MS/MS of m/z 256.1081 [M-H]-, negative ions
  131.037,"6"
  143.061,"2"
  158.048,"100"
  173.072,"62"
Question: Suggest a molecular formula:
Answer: C14H15N3O2
Question: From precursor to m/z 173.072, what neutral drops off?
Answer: C4H5NO
Question: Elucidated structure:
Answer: n1(C)c(=O)ccc2ccc(NC(=O)NC3CC3)cc21
Question: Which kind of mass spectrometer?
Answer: Orbitrap ID-X
Question: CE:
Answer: NCE 60
